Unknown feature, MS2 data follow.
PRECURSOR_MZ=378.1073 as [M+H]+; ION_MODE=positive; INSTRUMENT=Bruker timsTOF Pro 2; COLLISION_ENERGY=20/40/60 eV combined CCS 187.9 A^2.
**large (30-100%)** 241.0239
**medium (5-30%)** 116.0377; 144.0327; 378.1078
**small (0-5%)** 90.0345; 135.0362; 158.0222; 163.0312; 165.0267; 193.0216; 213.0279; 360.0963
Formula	C18H14F3N3O3
Smiles	COc1ccc(C)cc1NC(=O)c1ccc(-c2noc(C(F)(F)F)n2)cc1
Name	N-(2-methoxy-5-methylphenyl)-4-[5-(trifluoromethyl)-1,2,4-oxadiazol-3-yl]benzamide
